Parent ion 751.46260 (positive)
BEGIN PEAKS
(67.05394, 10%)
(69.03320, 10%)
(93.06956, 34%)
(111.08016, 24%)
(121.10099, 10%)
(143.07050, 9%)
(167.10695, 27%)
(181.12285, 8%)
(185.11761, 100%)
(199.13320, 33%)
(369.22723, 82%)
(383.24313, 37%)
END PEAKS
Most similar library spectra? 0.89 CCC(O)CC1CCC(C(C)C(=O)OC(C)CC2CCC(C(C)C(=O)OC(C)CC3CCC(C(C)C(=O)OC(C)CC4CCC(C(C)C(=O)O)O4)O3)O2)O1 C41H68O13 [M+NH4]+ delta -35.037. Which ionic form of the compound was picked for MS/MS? [M+H]+. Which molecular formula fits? C41H66O12. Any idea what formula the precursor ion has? C41H67O12+. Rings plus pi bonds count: 9. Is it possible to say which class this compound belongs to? Phenylpropanoids and polyketides / Macrolides and analogues. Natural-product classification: Polyketides / Polyethers. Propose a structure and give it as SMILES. CCC1CC2CCC(O2)C(C)C(=O)OC(C)CC2CCC(O2)C(C)C(=O)OC(C)CC2CCC(O2)C(C)C(=O)OC(C)CC2CCC(O2)C(C)C(=O)O1. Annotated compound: Monactin. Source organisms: Streptomyces griseus, Streptomyces globisporus, Streptomyces araujoniae. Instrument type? Orbitrap ID-X. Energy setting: stepped or merged NCE 15/20/60.
